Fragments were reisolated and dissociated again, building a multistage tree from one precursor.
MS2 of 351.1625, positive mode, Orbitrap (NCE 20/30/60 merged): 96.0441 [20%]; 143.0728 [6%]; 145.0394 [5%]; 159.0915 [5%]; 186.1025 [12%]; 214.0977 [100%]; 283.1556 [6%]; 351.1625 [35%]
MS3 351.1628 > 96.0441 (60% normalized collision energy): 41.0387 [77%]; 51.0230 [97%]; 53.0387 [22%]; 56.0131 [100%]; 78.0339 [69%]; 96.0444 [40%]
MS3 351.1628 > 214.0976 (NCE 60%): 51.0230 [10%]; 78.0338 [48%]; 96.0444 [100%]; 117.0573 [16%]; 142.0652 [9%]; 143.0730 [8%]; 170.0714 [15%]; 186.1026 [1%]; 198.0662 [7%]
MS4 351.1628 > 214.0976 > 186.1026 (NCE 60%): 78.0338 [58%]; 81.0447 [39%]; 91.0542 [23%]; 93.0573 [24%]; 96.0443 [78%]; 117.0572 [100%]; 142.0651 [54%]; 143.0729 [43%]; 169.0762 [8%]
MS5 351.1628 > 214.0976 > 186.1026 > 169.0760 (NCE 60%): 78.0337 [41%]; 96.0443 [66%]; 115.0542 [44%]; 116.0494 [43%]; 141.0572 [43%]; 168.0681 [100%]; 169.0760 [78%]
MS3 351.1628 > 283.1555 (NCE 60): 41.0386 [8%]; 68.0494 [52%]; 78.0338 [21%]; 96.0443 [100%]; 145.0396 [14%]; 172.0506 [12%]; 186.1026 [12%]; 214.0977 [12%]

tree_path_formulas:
C17H21F2N4O2+ -(C12H15F2N3O)-> C5H6NO+
C17H21F2N4O2+ -(C5H9F2NO)-> C12H12N3O+ -(CO)-> C11H12N3+ -(H3N)-> C11H9N2+
C17H21F2N4O2+ -(CH2F2O)-> C16H19N4O+
Selected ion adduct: [M+H]+
What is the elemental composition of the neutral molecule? C17H20F2N4O2
Which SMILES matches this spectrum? CC(C)c1c(C(=O)N2CCC(OC(F)F)C2)cnn1-c1ccccn1
